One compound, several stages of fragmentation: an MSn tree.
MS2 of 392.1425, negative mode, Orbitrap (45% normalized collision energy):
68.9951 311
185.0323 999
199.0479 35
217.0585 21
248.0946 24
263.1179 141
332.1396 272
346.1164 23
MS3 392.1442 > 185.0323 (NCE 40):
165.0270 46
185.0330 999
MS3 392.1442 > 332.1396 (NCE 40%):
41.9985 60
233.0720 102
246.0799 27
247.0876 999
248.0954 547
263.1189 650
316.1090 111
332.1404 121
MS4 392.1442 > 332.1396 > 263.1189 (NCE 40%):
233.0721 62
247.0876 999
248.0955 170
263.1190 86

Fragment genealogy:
C22H22N3O2S- -(C2H4S)-> C20H18N3O2- -(C3H3NO)-> C17H15N2O-
Selected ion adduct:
[M-H]-
Give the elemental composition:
C22H23N3O2S
Putative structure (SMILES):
COc1cccc(Nc2cc(C(=O)N3CCSCC3)nc3ccc(C)cc23)c1
Name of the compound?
N-(3-METHOXYPHENYL)-6-METHYL-2-(THIOMORPHOLINE-4-CARBONYL)QUINOLIN-4-AMINE
